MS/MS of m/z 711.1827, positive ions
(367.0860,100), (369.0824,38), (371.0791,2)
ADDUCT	[2M+Na]+
FORMULA	C15H21ClN2O3S
RDBE	6
INSTRUMENT	Bruker timsTOF Pro 2
COLLISION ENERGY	20 eV
CCS	259.9
